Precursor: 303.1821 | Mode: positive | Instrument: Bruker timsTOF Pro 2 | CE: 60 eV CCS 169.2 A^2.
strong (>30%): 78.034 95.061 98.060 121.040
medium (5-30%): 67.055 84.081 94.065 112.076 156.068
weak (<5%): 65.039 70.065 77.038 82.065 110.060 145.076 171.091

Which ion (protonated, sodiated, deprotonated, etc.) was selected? [M+H]+
Composition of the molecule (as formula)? C16H22N4O2
Predicted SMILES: O=C(Nc1ccccn1)C1CCN(C(=O)N2CCCC2)CC1
Substance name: N-(pyridin-2-yl)-1-(pyrrolidine-1-carbonyl)piperidine-4-carboxamide
